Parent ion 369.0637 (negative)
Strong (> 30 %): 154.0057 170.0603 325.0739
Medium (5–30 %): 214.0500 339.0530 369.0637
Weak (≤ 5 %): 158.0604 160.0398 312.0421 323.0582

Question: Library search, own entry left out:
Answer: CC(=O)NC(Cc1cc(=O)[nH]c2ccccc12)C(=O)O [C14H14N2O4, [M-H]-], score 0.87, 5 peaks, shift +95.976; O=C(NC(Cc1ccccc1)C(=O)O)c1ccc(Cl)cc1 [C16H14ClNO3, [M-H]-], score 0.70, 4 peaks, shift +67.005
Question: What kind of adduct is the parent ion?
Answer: [M-H]-
Question: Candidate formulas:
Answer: C9H12F6N4O5 (-0.6 ppm), C19H15ClN2O4 (-2.9 ppm), C19H21Cl2FS (-4.1 ppm), C10H8F6N8O (-4.2 ppm), C13H18F3N2O3PS (-4.9 ppm); 82 CHNOPSFCl formulas within 5 ppm
Question: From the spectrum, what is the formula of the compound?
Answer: C19H15ClN2O4
Question: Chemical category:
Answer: Benzoic acids and derivatives
Question: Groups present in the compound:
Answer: carboxylic acid, amide, benzene ring, pyridine, aryl chloride
Question: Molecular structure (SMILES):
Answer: O=c1cc(CC(NC(=O)c2ccc(Cl)cc2)C(=O)O)c2ccccc2[nH]1
Question: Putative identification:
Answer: rebamipide
Question: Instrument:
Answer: Orbitrap ID-X
Question: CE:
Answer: NCE 15
